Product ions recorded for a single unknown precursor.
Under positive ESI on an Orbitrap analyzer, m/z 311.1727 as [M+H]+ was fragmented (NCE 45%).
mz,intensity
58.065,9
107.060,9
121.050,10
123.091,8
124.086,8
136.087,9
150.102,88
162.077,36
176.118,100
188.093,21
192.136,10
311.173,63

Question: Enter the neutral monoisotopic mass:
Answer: 310.1654
Question: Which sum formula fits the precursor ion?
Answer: C15H19N8+
Question: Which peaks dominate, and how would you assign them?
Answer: 192.136 C10H16N4+; 188.093 C9H10N5+; 176.118 C10H14N3+; 162.077 C7H8N5+; 150.102 C8H12N3+; 136.087 C7H10N3+; 121.050 C5H5N4+; 58.065 C3H8N+
Question: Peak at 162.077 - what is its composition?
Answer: C7H8N5+
Question: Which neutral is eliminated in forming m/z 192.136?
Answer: C5H3N4
Question: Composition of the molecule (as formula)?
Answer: C15H18N8
Question: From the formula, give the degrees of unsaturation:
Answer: 11
Question: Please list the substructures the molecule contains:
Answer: aniline nitrogen; piperazine; pyrimidine
Question: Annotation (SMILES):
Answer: Cc1cc(N2CCN(c3ccc4nncn4n3)CC2)nc(C)n1
